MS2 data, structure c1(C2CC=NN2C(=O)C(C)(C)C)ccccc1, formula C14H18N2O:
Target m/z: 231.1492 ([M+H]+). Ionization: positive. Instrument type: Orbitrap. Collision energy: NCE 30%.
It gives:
57.070 81 C4H9+
69.044 9 C3H5N2+
103.054 17 C8H7+
115.054 100 C9H7+
127.086 5 C6H11N2O+
130.065 24 C9H8N+
147.091 14 C9H11N2+
231.150 35 C14H19N2O+
